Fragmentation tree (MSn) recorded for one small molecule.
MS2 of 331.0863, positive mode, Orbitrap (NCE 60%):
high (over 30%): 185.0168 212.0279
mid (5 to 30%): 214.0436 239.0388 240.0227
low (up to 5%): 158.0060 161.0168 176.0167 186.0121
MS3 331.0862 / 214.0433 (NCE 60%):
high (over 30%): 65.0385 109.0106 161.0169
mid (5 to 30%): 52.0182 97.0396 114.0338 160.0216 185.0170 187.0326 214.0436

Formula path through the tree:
C15H15N4O3S+, minus C4H7NO3 gives C11H8N3S+
Adduct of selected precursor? [M+H]+. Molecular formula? C15H14N4O3S. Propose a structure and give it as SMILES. O=C(NC(CO)CO)c1nccnc1-c1nc2ccccc2s1.
